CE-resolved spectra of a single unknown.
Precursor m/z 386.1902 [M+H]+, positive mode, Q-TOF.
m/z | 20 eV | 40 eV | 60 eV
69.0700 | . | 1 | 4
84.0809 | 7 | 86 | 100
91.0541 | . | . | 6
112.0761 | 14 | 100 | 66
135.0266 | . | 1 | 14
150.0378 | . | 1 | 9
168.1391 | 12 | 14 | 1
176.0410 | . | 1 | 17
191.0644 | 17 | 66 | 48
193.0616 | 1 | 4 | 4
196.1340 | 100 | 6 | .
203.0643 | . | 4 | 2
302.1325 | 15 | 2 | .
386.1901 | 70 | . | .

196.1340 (C11H18NO2+) rules the low-energy spectrum, and 84.0809 (C5H10N+) rules the high-energy one.
Question: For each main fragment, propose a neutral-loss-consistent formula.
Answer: 302.1325 C16H20N3OS+, 196.1340 C11H18NO2+, 191.0644 C10H11N2S+, 176.0410 C9H8N2S+, 168.1391 C10H18NO+, 112.0761 C6H10NO+, 84.0809 C5H10N+
Question: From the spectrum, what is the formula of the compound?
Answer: C21H27N3O2S
Question: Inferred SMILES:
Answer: CCC(C)C(=O)N1CCCC(C(=O)N(C)c2ncc(-c3ccccc3)s2)C1
